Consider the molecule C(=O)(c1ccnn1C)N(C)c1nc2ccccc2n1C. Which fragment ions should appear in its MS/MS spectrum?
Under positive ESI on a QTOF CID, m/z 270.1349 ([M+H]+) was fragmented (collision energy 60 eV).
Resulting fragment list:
idx	mz	rel. int.
1	109.0401	100
2	122.0714	19
3	106.0403	17
4	95.0608	11
5	107.0481	11
6	81.0450	9
7	131.0611	6
8	119.0602	6
9	82.0293	5
10	132.0687	4
11	160.0875	4
12	92.0495	2
13	80.0371	2
